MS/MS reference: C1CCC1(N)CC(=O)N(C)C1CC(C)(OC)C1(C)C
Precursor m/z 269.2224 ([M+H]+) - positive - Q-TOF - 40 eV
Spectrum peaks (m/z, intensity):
95.0863 100
126.1286 39
93.0706 14
124.1130 8
70.0661 7
126.0925 6
109.0892 6
127.1127 5
102.0552 5
111.1049 4
67.0550 4
91.0549 2
95.0496 2
84.0814 2
77.0387 2
CCS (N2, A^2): 168.0
